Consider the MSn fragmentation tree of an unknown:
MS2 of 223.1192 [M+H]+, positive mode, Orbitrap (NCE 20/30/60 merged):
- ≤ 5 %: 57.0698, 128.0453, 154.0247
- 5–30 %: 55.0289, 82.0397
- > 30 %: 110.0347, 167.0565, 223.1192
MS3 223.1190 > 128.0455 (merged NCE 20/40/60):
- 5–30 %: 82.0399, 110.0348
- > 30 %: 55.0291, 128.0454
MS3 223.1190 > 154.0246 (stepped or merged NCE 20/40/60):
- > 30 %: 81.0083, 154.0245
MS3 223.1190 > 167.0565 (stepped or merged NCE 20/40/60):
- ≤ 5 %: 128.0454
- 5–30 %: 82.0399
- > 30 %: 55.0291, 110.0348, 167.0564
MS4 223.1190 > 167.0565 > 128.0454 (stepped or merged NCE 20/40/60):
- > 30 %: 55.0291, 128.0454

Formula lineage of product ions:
C10H15N4O2+ -(C4H8)-> C6H7N4O2+ -(C2HN)-> C4H6N3O2+
Formula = C10H14N4O2
Smiles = O=c1n(C)c(=O)c2[nH]cnc2n1CC(C)C
Name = 3-Isobutyl-1-methylxanthine
